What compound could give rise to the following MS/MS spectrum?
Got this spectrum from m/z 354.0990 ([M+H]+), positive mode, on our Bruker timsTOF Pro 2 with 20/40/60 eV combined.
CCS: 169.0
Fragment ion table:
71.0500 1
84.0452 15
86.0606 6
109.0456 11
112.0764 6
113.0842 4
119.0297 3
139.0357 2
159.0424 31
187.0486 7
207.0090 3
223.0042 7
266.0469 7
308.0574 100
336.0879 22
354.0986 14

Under [M+H]+, neutral M equals 354.0990 - 1.0073 = 353.0917 Da.
98 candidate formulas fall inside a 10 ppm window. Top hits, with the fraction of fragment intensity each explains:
C13H16F4N3O2P +0.3 ppm, 100%
C11H13FN9O2P +1.0 ppm, 100%
C12H12F5N5O2 +1.7 ppm, 100%
C14H18F3NO4S +2.4 ppm, 100%
Fragment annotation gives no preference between C14H18F3NO4S and C12H12F5N5O2; C14H18F3NO4S is the formula (+2.4 ppm, RDBE 5).
Candidate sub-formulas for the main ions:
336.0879 C14H17F3NO3S+, loss of water (H2O)
308.0574 C12H13F3NO3S+, loss of C2H6O
266.0469 C12H12NO4S+, loss of C2H7F3
223.0042 C8H6F3O2S+, loss of C6H13NO2
159.0424 C8H6F3+, loss of C6H13NO4S
86.0606 C4H8NO+, loss of C10H11F3O3S
84.0452 C4H6NO+, loss of C10H13F3O3S
Structural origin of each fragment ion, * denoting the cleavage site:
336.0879 *CCC1COCCN1S(=O)(=O)c1ccc(C)c(C(F)(F)F)c1
308.0574 *C1COCCN1S(=O)(=O)c1ccc(C)c(C(F)(F)F)c1
266.0469 *c1ccc(S(=O)(=O)N2CCOCC2CCO)cc1*
223.0042 *S(=O)(=O)c1ccc(C)c(C(F)(F)F)c1
Pretty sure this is 2-{4-[4-methyl-3-(trifluoromethyl)benzenesulfonyl]morpholin-3-yl}ethan-1-ol, C14H18F3NO4S, SMILES Cc1ccc(S(=O)(=O)N2CCOCC2CCO)cc1C(F)(F)F.
